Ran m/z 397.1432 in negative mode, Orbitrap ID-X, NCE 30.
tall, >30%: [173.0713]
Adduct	[M+Cl]-
Neutral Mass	362.1743
Formula	C21H22N4O2
Fragments	173.0713 C10H9N2O-
Smiles	Cn1c(=O)ccc2ccc(NC(=O)NCCN3CCc4ccccc43)cc21
